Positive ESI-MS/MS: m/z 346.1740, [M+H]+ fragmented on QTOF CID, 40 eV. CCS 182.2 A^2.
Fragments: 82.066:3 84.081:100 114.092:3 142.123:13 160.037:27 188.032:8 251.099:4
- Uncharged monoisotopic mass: 345.1664
- The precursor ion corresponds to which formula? C16H23F3N3O2+
- Formula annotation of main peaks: 251.099 C13H13F2N2O+; 188.032 C8H5F3NO+; 160.037 C7H5F3N+; 142.123 C8H16NO+; 84.081 C5H10N+
- Write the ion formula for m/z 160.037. C7H5F3N+
- Product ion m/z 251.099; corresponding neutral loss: C3H10FNO
- Molecular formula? C16H22F3N3O2
- Number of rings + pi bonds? 6
- Present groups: amide, alcohol, tertiary amine, pyridine, pyrrolidine, trifluoromethyl
- Proposed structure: CC1C(N(C)CCO)CCN1C(=O)Cc1cnccc1C(F)(F)F
